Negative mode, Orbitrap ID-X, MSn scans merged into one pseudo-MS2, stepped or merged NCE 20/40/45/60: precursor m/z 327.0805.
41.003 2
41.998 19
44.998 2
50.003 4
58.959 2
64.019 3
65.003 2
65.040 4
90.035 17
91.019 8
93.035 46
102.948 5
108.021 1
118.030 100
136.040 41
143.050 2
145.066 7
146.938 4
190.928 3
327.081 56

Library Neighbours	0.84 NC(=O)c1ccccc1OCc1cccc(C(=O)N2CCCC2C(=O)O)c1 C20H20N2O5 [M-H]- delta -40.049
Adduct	[M-H]-
Candidate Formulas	C12H23Cl2N2O2P (+1.1 ppm), C17H16N2O3S (-1.2 ppm), C8H18FN6O3PS (-1.5 ppm), C12H16F4N2O2S (+2.8 ppm), C10H16N8OS2 (-3.3 ppm); 41 CHNOPSFCl formulas within 5 ppm
Formula	C17H16N2O3S
Fragments	136.040 C7H6NO2-, 118.030 C7H4NO-, 93.035 C6H5O-, 90.035 C6H4N-, 41.998 CNO-
Smiles	O=C(NN=Cc1cccc(OC2CSC2)c1)c1ccccc1O
Name	2-hydroxy-N'-[3-(3-thietanyloxy)benzylidene]benzohydrazide
